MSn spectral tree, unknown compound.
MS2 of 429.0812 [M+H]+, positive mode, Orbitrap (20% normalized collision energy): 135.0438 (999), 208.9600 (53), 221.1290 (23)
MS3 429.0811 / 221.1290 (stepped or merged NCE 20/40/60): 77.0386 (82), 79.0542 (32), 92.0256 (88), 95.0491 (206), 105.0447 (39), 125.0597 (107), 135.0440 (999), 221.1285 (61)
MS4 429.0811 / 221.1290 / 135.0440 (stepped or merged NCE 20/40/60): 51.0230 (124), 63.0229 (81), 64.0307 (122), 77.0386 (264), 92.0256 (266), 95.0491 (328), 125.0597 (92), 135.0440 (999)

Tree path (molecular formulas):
C21H22BrN2O3+, minus C9H5BrO gives C12H17N2O2+, minus C4H10N2 gives C8H7O2+
{"formula": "C21H21BrN2O3", "smiles": "COc1ccc(C(=O)N2CCN(C(=O)C=Cc3ccc(Br)cc3)CC2)cc1"}
